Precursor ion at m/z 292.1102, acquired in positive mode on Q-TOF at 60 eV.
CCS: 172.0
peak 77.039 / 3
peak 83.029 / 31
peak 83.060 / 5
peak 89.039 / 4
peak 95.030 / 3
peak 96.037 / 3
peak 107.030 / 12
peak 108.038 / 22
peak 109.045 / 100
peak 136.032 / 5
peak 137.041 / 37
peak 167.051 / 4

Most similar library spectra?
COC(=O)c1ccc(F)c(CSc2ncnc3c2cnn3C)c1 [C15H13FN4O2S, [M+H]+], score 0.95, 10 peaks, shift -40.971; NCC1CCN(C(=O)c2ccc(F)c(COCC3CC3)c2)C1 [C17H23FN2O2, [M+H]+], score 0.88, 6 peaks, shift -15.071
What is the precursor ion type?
[M+H]+
Composition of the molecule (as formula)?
C14H14FN3O3
Fragment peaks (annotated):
137.041 C8H6FO+, 109.045 C7H6F+, 108.038 C7H5F+, 107.030 C7H4F+, 83.060 C4H7N2+
Can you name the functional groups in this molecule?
ester, amide, methoxy, benzene ring, pyrazole, aryl fluoride
Which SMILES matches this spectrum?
COC(=O)c1ccc(F)c(CNC(=O)c2ccnn2C)c1
